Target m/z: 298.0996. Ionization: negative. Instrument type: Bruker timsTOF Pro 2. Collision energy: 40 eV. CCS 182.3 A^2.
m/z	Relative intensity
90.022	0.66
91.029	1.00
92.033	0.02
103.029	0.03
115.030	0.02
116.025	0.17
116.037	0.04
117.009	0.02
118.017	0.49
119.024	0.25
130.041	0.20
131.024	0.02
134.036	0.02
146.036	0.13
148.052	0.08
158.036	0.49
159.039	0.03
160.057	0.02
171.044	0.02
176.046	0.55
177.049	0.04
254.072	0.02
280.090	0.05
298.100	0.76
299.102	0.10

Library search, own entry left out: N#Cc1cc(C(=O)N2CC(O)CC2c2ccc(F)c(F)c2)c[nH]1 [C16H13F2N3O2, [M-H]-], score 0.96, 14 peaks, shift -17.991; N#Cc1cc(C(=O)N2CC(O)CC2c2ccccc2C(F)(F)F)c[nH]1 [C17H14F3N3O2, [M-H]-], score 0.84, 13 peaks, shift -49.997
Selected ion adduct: [M-H]-
Formula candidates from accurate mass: C16H14FN3O2 (-0.4 ppm), C17H18NO2P (-2.1 ppm), C13H15F2N3O3 (-4.3 ppm), C8H21N5O3S2 (-5.7 ppm); 33 CHNOPSFCl formulas within 10 ppm
Provide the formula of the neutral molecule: C16H14FN3O2
Peak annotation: 176.046 C8H6N3O2-; 91.029 C5H3N2-; 90.022 C5H2N2-
What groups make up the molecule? amide; alcohol; nitrile; benzene ring; pyrrolidine; aryl fluoride
Propose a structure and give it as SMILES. N#Cc1cc(C(=O)N2CC(O)CC2c2ccc(F)cc2)c[nH]1
